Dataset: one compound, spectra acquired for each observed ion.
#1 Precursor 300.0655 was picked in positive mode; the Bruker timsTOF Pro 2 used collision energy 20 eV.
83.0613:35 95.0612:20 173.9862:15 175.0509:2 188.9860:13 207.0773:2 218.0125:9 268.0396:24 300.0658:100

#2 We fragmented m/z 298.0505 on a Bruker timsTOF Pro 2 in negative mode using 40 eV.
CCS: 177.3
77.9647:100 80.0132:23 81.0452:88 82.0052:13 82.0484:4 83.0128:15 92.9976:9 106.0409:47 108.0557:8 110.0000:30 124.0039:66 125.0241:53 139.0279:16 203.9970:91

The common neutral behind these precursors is 299.0582 from 300.0655 as [M+H]+, 299.0578 from 298.0505 as [M-H]-.
FORMULA	C11H13N3O5S
FRAGMENTS	from the [M+H]+ precursor, 268.0396 C10H10N3O4S+, 188.9860 C6H5O5S+, 173.9862 C5H4NO4S+, 95.0612 C5H7N2+, 83.0613 C4H7N2+
SMILES	COC(=O)c1ccc(S(=O)(=O)NCc2c[nH]nc2C)o1
